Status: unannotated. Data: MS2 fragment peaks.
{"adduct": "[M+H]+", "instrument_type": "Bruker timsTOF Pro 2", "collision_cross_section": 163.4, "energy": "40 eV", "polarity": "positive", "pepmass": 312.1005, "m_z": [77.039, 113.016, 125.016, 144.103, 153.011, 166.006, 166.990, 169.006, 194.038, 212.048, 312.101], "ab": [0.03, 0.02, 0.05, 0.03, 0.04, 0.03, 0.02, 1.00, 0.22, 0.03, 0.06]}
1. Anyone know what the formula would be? C15H18ClNO4
2. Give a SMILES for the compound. O=C(O)c1cccc(Cl)c1CN1CCOC2COCCC21
3. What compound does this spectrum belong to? rac-2-{[(4aR,8aR)-octahydropyrano[3,4-b][1,4]oxazin-1-yl]methyl}-3-chlorobenzoic acid
